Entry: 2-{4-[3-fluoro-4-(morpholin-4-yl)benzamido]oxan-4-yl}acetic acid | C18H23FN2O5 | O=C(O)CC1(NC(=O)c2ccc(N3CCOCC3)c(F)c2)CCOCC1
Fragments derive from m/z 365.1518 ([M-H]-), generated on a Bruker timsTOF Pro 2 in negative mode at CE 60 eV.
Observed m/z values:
91.019 : 1.00 = C6H3O-
110.060 : 0.04 = C6H8NO-
111.022 : 0.06
111.044 : 0.20 = C6H7O2-
116.050 : 0.13 = C8H6N-
130.067 : 0.10 = C9H8N-
160.077 : 0.63 = C10H10NO-
180.083 : 0.63 = C10H11FNO-
222.093 : 0.11
223.089 : 0.05 = C11H12FN2O2-
CCS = 207.1
